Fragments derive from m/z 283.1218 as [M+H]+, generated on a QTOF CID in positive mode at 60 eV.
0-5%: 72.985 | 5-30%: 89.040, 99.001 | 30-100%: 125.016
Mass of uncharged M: 282.1135
Structurally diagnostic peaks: 125.016 = chlorobenzyl
What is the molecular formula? C14H19ClN2O2
Sum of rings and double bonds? 6
Connectivity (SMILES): NCC1CCCN1C(=O)COCc1ccccc1Cl
